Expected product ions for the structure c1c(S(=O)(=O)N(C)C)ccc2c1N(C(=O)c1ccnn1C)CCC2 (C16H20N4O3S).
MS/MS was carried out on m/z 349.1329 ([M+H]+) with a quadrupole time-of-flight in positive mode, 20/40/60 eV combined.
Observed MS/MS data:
m/z  abundance  Annotation
109.0406  9  C5H5N2O+
168.0817  24
169.0886  18
197.0851  11
198.0919  18
212.0900  8
240.1136  12  C14H14N3O+
349.1333  100  C16H21N4O3S+
Collision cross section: 175.9
